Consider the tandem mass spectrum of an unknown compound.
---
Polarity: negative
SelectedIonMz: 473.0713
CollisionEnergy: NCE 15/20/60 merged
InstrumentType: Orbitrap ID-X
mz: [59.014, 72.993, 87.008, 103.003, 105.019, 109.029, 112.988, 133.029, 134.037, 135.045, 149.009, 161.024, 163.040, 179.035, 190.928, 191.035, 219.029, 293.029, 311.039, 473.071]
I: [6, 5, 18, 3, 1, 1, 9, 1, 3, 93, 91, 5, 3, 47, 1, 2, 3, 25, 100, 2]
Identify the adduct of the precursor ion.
[M-H]-
Exact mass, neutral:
474.0798
Peak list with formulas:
311.039 C13H11O9-; 293.029 C13H9O8-; 179.035 C9H7O4-; 149.009 C4H5O6-; 135.045 C8H7O2-; 112.988 C4HO4-; 87.008 C3H3O3-; 59.014 C2H3O2-
Annotate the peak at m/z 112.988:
C4HO4-
Which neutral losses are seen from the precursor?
C9H6O3 (a caffeoyl unit) to 311.039
What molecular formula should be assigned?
C22H18O12
Sum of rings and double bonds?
14
Key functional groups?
carboxylic acid, ester, phenol, benzene ring
Deduced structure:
O=C(C=Cc1ccc(O)c(O)c1)OC(C(=O)O)C(OC(=O)C=Cc1ccc(O)c(O)c1)C(=O)O
Any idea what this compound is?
Chicoric acid
In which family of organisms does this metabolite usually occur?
Asteraceae
